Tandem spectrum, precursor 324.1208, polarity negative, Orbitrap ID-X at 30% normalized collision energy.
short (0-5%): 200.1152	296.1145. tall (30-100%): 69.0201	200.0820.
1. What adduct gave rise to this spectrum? [M-H]-
2. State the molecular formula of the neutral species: C15H15N7O2
3. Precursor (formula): C15H14N7O2-
4. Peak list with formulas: 200.0820 C11H10N3O-, 69.0201 CHN4-
5. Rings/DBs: 12
6. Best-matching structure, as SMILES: Cn1ccnc1C(=O)c1ccc(NC(=O)CCn2cnnn2)cc1
